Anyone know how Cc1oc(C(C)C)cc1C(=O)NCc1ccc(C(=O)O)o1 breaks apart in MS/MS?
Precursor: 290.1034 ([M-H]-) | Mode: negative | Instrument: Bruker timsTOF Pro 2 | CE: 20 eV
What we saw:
strong (>30%): 96.045 [C5H6NO-] 166.088 [C9H12NO2-] 175.064 [C10H9NO2-] 246.113 [C14H16NO3-]
medium (5-30%): 203.059 [C11H9NO3-] 204.103 [C12H14NO2-]
weak (<5%): 123.082 [C8H11O-] 161.049 162.056 [C9H8NO2-] 231.090 [C13H13NO3-]
Ion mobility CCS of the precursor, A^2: 192.3
